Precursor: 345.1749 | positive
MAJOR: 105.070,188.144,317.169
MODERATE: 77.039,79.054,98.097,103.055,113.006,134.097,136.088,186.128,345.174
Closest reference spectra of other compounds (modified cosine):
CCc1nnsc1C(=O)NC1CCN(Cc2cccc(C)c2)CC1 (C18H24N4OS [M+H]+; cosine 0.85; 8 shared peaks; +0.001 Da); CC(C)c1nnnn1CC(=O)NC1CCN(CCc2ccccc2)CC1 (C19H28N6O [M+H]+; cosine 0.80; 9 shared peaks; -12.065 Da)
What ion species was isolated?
[M+H]+
Which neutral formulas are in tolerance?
C18H24N4OS (+1.6 ppm), C19H25N2O2P (+6.6 ppm), C9H23F2N8O2P (+7.7 ppm), C12H24ClF3N6 (-7.8 ppm), C15H28N4OS2 (-8.2 ppm); 50 CHNOPSFCl formulas within 10 ppm
Suggest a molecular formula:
C18H24N4OS
Assign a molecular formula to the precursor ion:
C18H25N4OS+
MS2 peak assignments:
188.144 C13H18N+, 105.070 C8H9+, 79.054 C6H7+
Which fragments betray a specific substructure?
77.039 = phenyl
Propose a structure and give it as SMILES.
CCc1nnsc1C(=O)NC1CCN(CCc2ccccc2)CC1
Which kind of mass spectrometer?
Bruker timsTOF Pro 2
Energy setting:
20/40/60 eV combined
CCS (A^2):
182.6
